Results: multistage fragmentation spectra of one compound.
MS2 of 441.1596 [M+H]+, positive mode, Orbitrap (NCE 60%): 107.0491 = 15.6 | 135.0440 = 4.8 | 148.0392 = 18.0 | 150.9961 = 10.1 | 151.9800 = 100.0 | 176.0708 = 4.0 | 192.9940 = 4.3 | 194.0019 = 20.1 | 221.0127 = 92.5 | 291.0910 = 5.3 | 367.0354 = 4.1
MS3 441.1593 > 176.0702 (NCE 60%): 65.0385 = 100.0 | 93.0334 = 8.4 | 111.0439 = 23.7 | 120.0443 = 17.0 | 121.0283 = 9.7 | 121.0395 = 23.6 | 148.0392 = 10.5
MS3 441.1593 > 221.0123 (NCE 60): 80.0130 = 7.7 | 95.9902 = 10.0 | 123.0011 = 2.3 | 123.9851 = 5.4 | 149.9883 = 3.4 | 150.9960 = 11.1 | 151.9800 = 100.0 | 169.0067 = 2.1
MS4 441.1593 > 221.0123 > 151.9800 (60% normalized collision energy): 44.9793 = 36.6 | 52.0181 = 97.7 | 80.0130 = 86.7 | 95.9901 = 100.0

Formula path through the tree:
C22H25N4O4S+ -(C14H20O2)-> C8H5N4O2S+
{"formula": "C22H24N4O4S", "smiles": "CCOc1ccc(C(=O)Cn2nc3n(CCC(C)C)c(=O)c4sccc4n3c2=O)cc1"}
